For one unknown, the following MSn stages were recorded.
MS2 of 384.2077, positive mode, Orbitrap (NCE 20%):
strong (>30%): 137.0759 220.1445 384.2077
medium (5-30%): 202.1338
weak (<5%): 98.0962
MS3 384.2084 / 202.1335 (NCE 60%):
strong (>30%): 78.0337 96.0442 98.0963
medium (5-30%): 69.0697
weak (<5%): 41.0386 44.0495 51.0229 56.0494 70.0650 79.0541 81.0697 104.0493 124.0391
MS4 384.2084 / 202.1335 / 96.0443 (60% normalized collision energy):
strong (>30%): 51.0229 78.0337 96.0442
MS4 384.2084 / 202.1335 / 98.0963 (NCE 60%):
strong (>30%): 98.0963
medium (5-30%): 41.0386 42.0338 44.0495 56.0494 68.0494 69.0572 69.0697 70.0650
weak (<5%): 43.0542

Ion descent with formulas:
C22H27FN3O2+, minus C10H11FO2 gives C12H16N3+, minus C6H4N2 gives C6H12N+
- Which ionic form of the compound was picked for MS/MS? [M+H]+
- Provide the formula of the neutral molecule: C22H26FN3O2
- Structure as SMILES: c1cccc(C(=O)NCC2CCN(C(=O)C(C)(C)c3ccc(F)cc3)CC2)n1
